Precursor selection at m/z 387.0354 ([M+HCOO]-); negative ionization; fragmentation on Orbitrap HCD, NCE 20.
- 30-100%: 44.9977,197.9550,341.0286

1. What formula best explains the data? C17H15BrN2O
2. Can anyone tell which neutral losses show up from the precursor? CH2O2 (formic acid from the adduct) to 341.0286
3. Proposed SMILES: Cc1cc2cc(CNC(=O)c3ccc(Br)cc3)ccc2[nH]1
